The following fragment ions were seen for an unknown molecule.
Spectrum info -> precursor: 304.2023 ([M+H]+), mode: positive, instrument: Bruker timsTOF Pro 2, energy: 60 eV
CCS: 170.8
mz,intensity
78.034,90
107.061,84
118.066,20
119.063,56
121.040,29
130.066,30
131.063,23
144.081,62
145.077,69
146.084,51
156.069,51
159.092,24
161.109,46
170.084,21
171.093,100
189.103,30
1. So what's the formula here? C17H25N3O2
2. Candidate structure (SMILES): CC1CN(c2ccccn2)CC1C(=O)N(C)CC1(CO)CC1
3. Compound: (3S,4S)-N-{[1-(hydroxymethyl)cyclopropyl]methyl}-N,4-dimethyl-1-(pyridin-2-yl)pyrrolidine-3-carboxamide
